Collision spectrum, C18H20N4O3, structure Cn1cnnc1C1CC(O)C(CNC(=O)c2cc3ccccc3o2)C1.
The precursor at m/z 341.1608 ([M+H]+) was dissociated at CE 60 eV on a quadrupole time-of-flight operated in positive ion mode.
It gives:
(77.0387,129) [C6H5+]
(79.0548,164) [C6H7+]
(84.0560,109) [C3H6N3+]
(89.0389,433) [C7H5+]
(91.0551,37) [C7H7+]
(94.0656,39) [C6H8N+]
(97.0645,27) [C6H9O+]
(110.0720,25) [C5H8N3+]
(119.0608,36) [C7H7N2+]
(120.0558,62) [C6H6N3+]
(120.0679,28) [C7H8N2+]
(134.0719,46) [C7H8N3+]
(145.0293,1000) [C9H5O2+]
(146.0718,288) [C8H8N3+]
(147.0796,236)
(160.0874,45) [C9H10N3+]
(162.1030,200) [C9H12N3+]
Ion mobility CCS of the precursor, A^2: 183.7
